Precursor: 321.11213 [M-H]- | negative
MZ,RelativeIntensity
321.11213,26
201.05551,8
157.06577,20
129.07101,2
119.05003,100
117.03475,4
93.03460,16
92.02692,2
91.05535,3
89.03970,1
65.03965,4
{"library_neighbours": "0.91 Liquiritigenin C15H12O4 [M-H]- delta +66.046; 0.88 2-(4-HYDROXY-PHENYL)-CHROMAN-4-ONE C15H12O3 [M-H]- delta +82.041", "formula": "C20H18O4", "precursor_ion": "C20H17O4-", "class": "Phenylpropanoids and polyketides > Linear 1,3-diarylpropanoids", "np_class": "Shikimates and Phenylpropanoids > Flavonoids", "name": "Isobavachromene", "smiles": "CC1(C)C=Cc2c(ccc(C(=O)C=Cc3ccc(O)cc3)c2O)O1", "reported_from": "Dorstenia poinsettifolia, Dorstenia barteri and 9 more", "instrument": "Orbitrap ID-X, MSn scans merged into one pseudo-MS2", "collision_energy": "merged NCE 20/40/45/60"}
